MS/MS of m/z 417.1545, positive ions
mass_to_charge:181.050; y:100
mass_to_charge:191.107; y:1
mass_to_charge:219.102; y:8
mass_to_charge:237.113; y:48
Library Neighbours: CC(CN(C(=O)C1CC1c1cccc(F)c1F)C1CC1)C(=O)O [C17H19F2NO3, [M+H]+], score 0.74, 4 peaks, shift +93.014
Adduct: [M+H]+
Formula: C22H24O8
Rdbe: 11
Class: Organoheterocyclic compounds > Azaphilones
Groups: ester, ketone, phenol, alcohol, methoxy, benzene ring
Smiles: CC=CC1=CC2=C(CO1)C(=O)C(C)(O)C(OC(=O)c1c(O)cc(OC)c(O)c1C)C2
Instrument: Orbitrap ID-X
Collision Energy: NCE 15
